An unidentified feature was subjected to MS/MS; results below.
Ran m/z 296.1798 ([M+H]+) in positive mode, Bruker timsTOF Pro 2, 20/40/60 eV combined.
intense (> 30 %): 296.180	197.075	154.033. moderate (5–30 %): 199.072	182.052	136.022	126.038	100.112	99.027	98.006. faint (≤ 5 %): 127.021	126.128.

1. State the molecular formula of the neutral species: C15H25N3OS
2. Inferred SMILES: c1(C(C)C)ncsc1C(=O)NCCN1CCCC(C)C1
